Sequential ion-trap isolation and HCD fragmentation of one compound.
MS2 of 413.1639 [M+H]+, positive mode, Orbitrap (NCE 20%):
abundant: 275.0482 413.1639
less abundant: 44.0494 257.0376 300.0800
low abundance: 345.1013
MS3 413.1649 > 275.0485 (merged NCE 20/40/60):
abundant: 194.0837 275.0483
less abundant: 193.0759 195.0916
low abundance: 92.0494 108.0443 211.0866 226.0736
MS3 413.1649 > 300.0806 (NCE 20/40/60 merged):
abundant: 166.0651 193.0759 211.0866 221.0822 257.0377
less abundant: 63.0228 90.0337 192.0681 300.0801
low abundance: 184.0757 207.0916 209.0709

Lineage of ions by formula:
C21H25N4O3S+ -(C6H11NO)-> C15H14N3O2S+
1. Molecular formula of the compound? C21H24N4O3S
2. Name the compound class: Phenylbenzimidazoles
3. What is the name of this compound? N-CYCLOPENTYL-2-(N-METHYL2-PHENYL-1H-1,3-BENZODIAZOLE-5-SULFONAMIDO)ACETAMIDE
4. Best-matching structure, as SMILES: C(=O)(CN(C)S(=O)(=O)c1ccc2nc(-c3ccccc3)[nH]c2c1)NC1CCCC1
